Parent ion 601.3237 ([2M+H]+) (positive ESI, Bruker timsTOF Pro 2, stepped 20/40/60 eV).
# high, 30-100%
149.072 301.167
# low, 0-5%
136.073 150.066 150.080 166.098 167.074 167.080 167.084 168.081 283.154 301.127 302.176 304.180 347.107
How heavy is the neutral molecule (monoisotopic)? 300.1586
m/z 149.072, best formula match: C8H9N2O+
Neutral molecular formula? C16H20N4O2
Unsaturation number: 9
Please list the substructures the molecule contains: amide; alcohol; pyridine; imidazole
Compound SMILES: O=C(NC(CO)Cc1cccnc1)c1cn2c(n1)CCCC2
What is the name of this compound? N-[1-hydroxy-3-(pyridin-3-yl)propan-2-yl]-5H,6H,7H,8H-imidazo[1,2-a]pyridine-2-carboxamide
